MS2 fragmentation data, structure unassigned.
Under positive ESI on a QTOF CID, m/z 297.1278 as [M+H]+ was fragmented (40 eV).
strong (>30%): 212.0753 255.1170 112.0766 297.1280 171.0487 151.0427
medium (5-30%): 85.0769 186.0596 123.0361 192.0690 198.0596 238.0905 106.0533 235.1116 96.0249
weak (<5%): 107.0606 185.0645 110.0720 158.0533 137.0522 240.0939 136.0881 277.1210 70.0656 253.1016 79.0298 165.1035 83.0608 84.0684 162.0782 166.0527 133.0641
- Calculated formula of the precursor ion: C12H15F2N6O+
- Which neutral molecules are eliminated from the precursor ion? C2H2O (ketene) to 255.1170
- Molecular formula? C12H14F2N6O
- Determine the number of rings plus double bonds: 8
- Notes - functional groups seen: amide; aniline nitrogen; piperazine
- Which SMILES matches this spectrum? CC(=O)N1CCN(c2ccc3nnc(C(F)F)n3n2)CC1
